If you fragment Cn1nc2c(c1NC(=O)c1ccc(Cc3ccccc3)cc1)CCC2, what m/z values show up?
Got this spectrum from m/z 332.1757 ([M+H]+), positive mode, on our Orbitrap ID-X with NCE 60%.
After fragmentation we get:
195.0805 (100), 152.0618 (33), 165.0698 (21), 167.0855 (17), 166.0776 (12), 139.0864 (2)
